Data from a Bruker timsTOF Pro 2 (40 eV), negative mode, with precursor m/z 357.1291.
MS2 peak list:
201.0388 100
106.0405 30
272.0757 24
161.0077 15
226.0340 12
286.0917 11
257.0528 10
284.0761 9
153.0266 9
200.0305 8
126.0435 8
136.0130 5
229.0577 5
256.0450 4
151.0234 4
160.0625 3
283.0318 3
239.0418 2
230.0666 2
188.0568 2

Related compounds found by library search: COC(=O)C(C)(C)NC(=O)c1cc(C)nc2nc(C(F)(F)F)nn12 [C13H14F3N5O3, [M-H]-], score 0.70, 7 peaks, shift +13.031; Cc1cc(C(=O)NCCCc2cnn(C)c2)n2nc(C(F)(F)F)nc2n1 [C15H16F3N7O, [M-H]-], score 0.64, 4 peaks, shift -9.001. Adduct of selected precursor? [M-H]-. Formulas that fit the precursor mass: C14H17F3N6O2 (-0.4 ppm), C21H20F2O3 (-4.7 ppm), C14H26ClF2N2O2P (-6.9 ppm); 87 CHNOPSFCl formulas within 10 ppm. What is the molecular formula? C14H17F3N6O2. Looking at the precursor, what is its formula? C14H16F3N6O2-. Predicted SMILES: CCNC(=O)CN(CC)C(=O)c1cc(C)nc2nc(C(F)(F)F)nn12.
